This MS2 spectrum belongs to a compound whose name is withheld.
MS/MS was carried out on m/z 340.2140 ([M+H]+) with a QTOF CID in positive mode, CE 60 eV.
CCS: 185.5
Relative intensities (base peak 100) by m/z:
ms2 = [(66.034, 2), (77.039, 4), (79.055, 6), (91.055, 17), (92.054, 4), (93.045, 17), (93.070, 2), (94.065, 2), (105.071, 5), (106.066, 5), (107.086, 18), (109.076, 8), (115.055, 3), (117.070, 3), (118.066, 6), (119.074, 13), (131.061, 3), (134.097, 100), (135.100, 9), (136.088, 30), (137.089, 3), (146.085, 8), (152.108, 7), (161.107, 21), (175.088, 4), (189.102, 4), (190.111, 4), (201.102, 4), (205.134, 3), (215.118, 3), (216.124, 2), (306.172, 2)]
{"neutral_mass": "339.2059", "precursor_ion": "C19H26N5O+", "fragments": "161.107 C10H13N2+; 136.088 C7H10N3+; 134.097 C9H12N+", "formula": "C19H25N5O", "rdbe": "10", "groups": "amide, aniline nitrogen, pyridine, piperazine", "smiles": "Cc1nccnc1N1CCN(C(=O)c2ccc(C(C)(C)C)cn2)CC1"}
